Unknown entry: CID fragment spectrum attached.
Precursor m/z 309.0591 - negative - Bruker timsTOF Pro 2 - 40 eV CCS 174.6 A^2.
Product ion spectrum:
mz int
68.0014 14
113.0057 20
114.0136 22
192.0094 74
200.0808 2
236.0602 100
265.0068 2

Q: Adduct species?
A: [M-H]-
Q: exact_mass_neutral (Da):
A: 310.0655
Q: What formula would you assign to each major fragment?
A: 114.0136 C3H4N3S-
Q: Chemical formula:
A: C13H15ClN4OS
Q: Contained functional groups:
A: amide, tertiary amine, benzene ring, aryl chloride
Q: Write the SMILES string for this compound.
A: Cc1nnc(NC(=O)C(c2ccc(Cl)cc2)N(C)C)s1
